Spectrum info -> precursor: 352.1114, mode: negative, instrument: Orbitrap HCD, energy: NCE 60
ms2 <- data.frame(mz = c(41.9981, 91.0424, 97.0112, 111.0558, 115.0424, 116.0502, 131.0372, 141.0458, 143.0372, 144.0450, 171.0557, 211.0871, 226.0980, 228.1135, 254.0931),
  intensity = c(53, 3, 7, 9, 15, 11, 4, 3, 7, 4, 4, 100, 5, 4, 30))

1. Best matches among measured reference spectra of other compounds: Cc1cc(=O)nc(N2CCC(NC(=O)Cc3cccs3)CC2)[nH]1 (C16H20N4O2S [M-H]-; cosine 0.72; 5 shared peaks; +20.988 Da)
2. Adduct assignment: [M-H]-
3. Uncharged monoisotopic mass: 353.1198
4. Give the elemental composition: C19H19N3O2S
5. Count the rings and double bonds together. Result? 12
6. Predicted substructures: amide; benzene ring; indole; pyrrolidine; thiophene
7. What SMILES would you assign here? s1ccc(CC(=O)NC2CCN(C(=O)c3ccc4cc[nH]c4c3)C2)c1
